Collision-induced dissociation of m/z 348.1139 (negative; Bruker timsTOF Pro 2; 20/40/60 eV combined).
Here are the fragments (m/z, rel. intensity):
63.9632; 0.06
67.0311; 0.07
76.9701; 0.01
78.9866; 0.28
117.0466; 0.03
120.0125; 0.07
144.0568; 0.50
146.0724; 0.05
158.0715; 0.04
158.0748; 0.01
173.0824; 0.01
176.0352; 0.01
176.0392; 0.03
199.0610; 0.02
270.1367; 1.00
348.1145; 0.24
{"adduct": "[M-H]-", "formula": "C15H19N5O3S", "smiles": "CS(=O)(=O)N1CCCC1C(=O)NCc1ccnc(-n2cccn2)c1", "name": "1-methanesulfonyl-N-{[2-(1H-pyrazol-1-yl)pyridin-4-yl]methyl}pyrrolidine-2-carboxamide"}
